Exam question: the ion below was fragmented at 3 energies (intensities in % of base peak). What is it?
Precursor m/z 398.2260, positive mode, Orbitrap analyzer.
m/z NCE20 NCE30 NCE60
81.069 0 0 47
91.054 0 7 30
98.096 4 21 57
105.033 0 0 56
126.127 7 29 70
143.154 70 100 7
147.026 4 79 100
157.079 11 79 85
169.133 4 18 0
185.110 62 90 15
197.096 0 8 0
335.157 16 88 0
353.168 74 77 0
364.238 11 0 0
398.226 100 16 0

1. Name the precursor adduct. [M+H]+
2. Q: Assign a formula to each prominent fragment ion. 353.168 C21H25N2OS+; 335.157 C21H23N2S+; 185.110 C9H17N2S+; 157.079 C7H13N2S+; 143.154 C8H19N2+; 126.127 C8H16N+; 105.033 C7H5O+; 98.096 C6H12N+
3. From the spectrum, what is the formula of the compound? C23H31N3OS
4. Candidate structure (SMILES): CN(C)C1CCCCC1NC(=S)NC(c1ccccc1)C(O)c1ccccc1
